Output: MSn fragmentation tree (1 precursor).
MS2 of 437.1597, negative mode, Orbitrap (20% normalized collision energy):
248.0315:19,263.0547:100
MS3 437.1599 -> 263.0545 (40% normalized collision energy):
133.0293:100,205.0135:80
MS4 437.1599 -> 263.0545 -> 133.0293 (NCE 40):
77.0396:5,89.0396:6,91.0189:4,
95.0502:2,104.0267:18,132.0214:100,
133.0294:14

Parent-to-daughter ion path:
C25H25O7- -(C12H14O)-> C13H11O6- -(C5H6O4)-> C8H5O2-
Adduct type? [M-H]-
Predicted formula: C25H26O7
So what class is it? Fatty acid esters
Annotated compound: 2-O-methylbutyrolactone I
Deduced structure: c1cc(O)ccc1C1=C(OC)C(=O)OC1(Cc1ccc(O)c(CC=C(C)C)c1)C(=O)OC
Taxonomic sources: Aspergillus flavipes
